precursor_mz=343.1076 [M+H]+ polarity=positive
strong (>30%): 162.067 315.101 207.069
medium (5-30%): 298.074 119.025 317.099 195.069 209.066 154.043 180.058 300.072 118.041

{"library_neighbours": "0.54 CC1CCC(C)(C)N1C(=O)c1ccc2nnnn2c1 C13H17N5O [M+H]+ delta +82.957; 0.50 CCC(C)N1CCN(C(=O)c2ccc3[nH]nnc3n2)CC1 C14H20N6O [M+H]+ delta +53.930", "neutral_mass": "342.0996", "candidate_formulas": "C16H15ClN6O (+2.2 ppm), C13H21ClF2N2O2S (+6.7 ppm), C13H25Cl2N2O2P (-8.0 ppm), C13H23FO5S2 (+9.4 ppm), C10H19F5N2O3S (-9.7 ppm); 89 CHNOPSFCl formulas within 10 ppm", "formula": "C16H15ClN6O", "fragments": "207.069 C11H12ClN2+; 195.069 C10H12ClN2+; 154.043 C8H9ClN+", "rdbe": "12", "smiles": "O=C(c1ccc2nnnn2c1)N1CCNC(c2ccc(Cl)cc2)C1", "name": "3-(4-chlorophenyl)-1-{[1,2,3,4]tetrazolo[1,5-a]pyridine-6-carbonyl}piperazine", "instrument": "Bruker timsTOF Pro 2", "collision_energy": "20 eV", "ccs": "188.2"}
